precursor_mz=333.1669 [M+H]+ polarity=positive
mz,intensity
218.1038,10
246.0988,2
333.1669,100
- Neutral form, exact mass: 332.1597
- Which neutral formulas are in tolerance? C15H20N6O3 (-0.2 ppm), C11H24F3N4O2P (+2.2 ppm), C14H24N2O7 (+3.8 ppm), C12H26F2N2O4S (+4.5 ppm); 21 CHNOPSFCl formulas within 5 ppm
- Which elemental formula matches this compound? C15H20N6O3
- 2D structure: C1CN(c2ncnc3c2ncn3C)CC(C(=O)N2CCOCC2)O1
- Instrument: Orbitrap ID-X
- Collision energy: NCE 20
